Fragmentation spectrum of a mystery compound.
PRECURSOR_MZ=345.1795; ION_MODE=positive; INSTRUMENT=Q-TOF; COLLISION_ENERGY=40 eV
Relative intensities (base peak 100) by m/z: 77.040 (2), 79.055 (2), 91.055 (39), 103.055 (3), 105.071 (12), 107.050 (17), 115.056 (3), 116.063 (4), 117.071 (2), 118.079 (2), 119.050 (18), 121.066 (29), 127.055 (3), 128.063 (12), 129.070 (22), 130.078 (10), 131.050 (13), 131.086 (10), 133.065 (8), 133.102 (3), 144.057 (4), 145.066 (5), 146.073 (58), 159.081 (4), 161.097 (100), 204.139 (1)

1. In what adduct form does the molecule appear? [M+H]+
2. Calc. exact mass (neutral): 344.1712
3. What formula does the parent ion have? C17H24F3N2O2+
4. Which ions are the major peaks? 144.057 C10H8O+; 130.078 C10H10+; 129.070 C10H9+
5. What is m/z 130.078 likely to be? C10H10+
6. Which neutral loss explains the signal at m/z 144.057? C7H16F3N2O
7. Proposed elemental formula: C17H23F3N2O2
8. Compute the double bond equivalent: 6
9. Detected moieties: amide; methoxy; tertiary amine; benzene ring; trifluoromethyl
10. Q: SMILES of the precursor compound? COc1cccc(C2CC(N(C)CC(=O)N(C)CC(F)(F)F)C2)c1
